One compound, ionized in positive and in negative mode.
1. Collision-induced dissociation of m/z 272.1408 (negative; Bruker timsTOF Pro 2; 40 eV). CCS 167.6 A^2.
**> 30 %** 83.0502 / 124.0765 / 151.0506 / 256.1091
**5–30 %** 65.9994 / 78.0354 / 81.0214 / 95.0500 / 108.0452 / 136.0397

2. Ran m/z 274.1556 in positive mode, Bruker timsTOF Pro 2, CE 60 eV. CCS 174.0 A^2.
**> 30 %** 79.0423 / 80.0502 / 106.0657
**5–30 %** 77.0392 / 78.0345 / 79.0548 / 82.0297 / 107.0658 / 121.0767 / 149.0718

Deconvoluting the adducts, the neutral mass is 273.1481 from 272.1408 as [M-H]-; 273.1483 from 274.1556 as [M+H]+.
Q: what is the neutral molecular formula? C15H19N3O2. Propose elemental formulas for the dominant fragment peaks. from the [M-H]- precursor, 256.1091 C14H14N3O2-, 151.0506 C7H7N2O2-, 124.0765 C7H10NO-, 108.0452 C6H6NO-, 95.0500 C6H7O-. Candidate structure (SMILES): Cc1noc(C(C)C)c1C(=O)NC(C)c1cccnc1.
